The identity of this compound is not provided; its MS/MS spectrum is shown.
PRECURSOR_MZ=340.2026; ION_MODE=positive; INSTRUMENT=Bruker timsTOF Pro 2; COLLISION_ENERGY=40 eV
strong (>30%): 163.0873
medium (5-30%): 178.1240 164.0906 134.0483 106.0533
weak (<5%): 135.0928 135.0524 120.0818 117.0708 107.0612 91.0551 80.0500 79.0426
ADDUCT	[M+H]+
NEUTRAL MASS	339.1947
FRAGMENTS	178.1240 C11H16NO+; 163.0873 C9H11N2O+; 134.0483 C7H6N2O+; 106.0533 C6H6N2+; 91.0551 C7H7+
FORMULA	C20H25N3O2
GROUPS	urea, benzene ring, pyridine, morpholine
SMILES	CCC(NC(=O)N1CCOC(Cc2ccccc2)C1)c1ccncc1
